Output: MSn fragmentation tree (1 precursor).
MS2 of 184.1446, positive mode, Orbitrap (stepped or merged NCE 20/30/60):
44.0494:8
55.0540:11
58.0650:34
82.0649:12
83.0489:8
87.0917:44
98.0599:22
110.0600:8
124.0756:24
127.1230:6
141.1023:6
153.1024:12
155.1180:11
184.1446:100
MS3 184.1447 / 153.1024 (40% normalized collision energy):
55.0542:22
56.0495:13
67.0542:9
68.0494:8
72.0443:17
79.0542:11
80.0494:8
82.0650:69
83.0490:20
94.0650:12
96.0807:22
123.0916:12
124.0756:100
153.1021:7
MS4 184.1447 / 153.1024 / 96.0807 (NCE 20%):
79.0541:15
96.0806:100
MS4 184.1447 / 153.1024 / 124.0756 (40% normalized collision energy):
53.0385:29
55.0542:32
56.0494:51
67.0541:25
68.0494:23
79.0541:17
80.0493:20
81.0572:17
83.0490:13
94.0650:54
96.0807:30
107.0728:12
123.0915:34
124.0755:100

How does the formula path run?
C9H18N3O+, minus CH5N gives C8H13N2O+, minus C2H3NO gives C6H10N+
C9H18N3O+, minus CH5N gives C8H13N2O+, minus CH3N gives C7H10NO+
Ion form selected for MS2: [M+H]+. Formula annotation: C9H17N3O. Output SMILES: CN1CCNC(=O)C12CCNCC2.
